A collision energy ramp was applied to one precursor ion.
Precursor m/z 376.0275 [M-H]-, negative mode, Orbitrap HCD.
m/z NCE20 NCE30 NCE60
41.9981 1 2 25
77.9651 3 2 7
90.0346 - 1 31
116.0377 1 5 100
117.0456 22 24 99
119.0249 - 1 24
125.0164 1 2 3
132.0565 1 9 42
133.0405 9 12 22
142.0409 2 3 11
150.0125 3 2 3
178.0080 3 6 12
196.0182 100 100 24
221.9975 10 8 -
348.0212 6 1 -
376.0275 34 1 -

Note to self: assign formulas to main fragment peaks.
41.9981 CNO-
So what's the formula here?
C15H12ClN5O3S
SMILES:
O=C(Cc1ccc(Cl)cc1)NS(=O)(=O)c1cccc(-n2cnnn2)c1
